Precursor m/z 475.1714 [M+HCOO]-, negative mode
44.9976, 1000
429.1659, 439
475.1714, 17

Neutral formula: C21H21F3N6O. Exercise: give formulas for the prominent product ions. 429.1659 C21H20F3N6O-. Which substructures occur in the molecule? amide; benzene ring; pyrrolidine; trifluoromethyl. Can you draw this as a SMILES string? FC(F)(F)c1cccc(CC(=O)N2CC3CN(c4ccc5nnc(C)n5n4)CC3C2)c1. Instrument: Orbitrap ID-X. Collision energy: NCE 15%.
